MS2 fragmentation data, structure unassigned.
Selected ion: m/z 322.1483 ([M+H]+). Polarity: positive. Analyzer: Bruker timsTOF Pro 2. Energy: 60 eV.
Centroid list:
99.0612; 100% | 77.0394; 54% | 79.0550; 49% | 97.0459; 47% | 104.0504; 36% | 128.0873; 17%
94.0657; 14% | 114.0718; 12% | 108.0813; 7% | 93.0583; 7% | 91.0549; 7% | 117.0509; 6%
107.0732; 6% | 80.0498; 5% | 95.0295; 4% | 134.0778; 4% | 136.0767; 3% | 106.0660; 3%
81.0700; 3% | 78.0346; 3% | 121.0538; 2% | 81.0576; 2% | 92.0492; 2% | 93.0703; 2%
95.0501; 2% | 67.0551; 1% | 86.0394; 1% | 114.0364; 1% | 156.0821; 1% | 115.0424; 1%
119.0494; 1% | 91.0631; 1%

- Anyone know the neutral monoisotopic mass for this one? 321.1401
- Interpret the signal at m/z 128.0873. C7H11FN+
- What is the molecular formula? C15H17F2N5O
- Connectivity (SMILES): O=C(Cn1nnc(-c2ccccc2)n1)NC1CCC(F)(F)CC1
